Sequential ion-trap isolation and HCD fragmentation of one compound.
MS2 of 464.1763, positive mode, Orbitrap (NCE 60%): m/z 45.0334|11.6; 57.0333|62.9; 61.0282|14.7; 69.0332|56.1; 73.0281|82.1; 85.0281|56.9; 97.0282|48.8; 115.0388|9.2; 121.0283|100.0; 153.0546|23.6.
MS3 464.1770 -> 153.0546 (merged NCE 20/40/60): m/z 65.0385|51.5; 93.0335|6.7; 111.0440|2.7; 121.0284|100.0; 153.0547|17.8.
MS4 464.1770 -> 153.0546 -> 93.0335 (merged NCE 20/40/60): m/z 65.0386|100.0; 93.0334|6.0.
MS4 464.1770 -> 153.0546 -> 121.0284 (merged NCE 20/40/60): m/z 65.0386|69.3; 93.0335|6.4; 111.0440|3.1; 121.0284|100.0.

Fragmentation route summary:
C19H30NO12+ -(C11H21NO9)-> C8H9O3+ -(C2H4O2)-> C6H5O+
C19H30NO12+ -(C11H21NO9)-> C8H9O3+ -(CH4O)-> C7H5O2+
Adduct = [M+NH4]+
Formula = C19H26O12
Name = Gaultherin
Smiles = COC(=O)c1ccccc1OC1OC(COC2OCC(O)C(O)C2O)C(O)C(O)C1O
